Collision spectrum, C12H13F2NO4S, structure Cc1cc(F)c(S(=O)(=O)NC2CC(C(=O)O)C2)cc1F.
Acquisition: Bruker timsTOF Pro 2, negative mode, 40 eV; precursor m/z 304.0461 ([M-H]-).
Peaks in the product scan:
77.965 17
107.030 37
127.036 100
142.047 18
186.003 14
190.999 2
206.009 62
CCS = 163.1
